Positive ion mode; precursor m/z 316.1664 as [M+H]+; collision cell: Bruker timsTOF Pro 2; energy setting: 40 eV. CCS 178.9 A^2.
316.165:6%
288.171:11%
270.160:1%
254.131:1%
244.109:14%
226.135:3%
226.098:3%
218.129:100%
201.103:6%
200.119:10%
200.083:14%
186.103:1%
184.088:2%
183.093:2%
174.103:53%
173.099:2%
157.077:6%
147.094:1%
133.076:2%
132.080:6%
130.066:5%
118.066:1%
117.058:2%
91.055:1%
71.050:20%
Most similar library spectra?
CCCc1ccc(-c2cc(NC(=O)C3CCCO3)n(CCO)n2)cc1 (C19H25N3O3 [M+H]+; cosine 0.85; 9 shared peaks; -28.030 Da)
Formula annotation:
C17H21N3O3
Which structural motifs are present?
amide; alcohol; benzene ring; pyrazole
Translate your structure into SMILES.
Cc1ccccc1-c1cc(NC(=O)C2CCCO2)n(CCO)n1
